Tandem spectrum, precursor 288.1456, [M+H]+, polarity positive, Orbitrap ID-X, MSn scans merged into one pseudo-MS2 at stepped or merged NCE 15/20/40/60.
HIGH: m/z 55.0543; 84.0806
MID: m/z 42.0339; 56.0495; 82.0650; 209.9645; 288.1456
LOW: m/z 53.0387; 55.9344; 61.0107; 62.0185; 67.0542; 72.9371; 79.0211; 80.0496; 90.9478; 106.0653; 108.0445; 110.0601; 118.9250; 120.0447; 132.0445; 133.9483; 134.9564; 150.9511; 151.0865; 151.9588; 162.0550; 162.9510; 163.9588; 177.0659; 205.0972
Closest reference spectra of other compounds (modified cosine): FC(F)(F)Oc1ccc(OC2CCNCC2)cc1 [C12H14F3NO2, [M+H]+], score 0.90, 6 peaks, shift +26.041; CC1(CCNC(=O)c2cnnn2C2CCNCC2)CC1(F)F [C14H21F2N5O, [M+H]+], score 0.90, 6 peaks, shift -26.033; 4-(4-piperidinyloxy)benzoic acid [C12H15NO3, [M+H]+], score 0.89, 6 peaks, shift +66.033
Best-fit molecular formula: C14H17N5O2
Which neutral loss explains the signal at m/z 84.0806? C9H8N4O2
Give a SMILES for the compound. O=C(Nc1ccccc1O)c1cn(C2CCNCC2)nn1
